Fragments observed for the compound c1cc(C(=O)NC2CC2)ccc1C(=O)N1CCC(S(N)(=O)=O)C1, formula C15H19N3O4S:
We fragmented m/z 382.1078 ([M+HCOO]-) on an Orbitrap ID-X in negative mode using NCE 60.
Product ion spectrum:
mz,intensity,formula
79.9805,100,H2NO2S-
61.9700,45,NOS-
63.9619,12,O2S-
